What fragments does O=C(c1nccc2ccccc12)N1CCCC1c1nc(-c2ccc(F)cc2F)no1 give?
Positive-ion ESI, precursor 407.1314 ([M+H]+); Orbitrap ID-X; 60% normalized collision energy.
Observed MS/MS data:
over 30%: m/z 146.060
5 to 30%: m/z 174.055, 128.049 [C9H6N+]
up to 5%: m/z 225.102 [C14H13N2O+]
